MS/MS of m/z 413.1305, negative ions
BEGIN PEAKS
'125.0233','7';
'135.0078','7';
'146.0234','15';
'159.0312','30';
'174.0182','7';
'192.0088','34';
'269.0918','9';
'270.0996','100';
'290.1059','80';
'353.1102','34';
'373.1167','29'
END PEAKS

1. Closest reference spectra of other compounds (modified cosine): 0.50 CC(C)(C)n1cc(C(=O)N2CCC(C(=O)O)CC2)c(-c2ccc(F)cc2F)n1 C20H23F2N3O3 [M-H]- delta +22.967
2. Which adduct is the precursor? [M-H]-
3. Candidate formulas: C23H21F3N2S (+0.1 ppm), C22H24Cl2N4 (-0.1 ppm), C17H20F6N2O3 (-0.1 ppm), C25H22ClF3 (+3.8 ppm); 95 CHNOPSFCl formulas within 5 ppm
4. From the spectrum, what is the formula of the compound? C17H20F6N2O3
5. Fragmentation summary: 373.1167 C17H17F4N2O3-; 353.1102 C15H15F6N2O-
6. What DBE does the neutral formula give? 6
7. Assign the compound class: Benzoic acids and derivatives
8. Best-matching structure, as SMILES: O=C(NCC1CCCCN1)c1cc(OCC(F)(F)F)ccc1OCC(F)(F)F
9. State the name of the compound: flecainide
10. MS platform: Orbitrap ID-X
11. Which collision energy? merged NCE 15/20/60
